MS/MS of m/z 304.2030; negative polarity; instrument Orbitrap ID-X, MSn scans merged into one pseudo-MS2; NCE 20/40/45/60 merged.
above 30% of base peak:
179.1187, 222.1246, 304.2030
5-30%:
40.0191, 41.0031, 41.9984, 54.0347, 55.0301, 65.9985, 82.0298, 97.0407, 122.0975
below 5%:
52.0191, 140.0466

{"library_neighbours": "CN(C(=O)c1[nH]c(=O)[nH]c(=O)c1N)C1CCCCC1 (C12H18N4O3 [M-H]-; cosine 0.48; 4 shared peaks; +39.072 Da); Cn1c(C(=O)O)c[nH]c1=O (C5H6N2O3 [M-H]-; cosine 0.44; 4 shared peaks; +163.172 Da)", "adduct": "[M-H]-", "neutral_mass": "305.2103", "formula": "C17H27N3O2", "fragments": "222.1246 C11H16N3O2-; 179.1187 C10H15N2O-; 140.0466 C5H6N3O2-; 41.9984 CNO-", "diagnostic_ions": "41.9984 = cyanate", "smiles": "CNc1cc(=O)n(C2CCCCC2)c(=O)n1C1CCCCC1"}
